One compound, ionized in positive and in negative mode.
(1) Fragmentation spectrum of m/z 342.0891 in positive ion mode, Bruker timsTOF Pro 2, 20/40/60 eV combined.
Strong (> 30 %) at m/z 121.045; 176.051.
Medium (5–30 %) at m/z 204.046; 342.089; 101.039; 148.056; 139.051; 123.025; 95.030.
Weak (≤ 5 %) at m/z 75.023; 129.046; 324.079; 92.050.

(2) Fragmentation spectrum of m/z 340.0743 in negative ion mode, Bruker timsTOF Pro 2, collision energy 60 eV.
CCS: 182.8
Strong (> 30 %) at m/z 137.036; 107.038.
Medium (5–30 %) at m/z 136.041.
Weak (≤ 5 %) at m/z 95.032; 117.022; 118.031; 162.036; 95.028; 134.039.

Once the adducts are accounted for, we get 341.0818 from 342.0891 as [M+H]+; 341.0816 from 340.0743 as [M-H]-.
- Proposed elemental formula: C17H12FN3O4
- Annotate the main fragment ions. from the [M-H]- precursor, 137.036 C6H5N2O2-; 95.032 C6H4F-
- Structure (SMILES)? O=C(Cc1coc(-c2ccc(F)cc2)n1)Nc1ccc([N+](=O)[O-])cc1
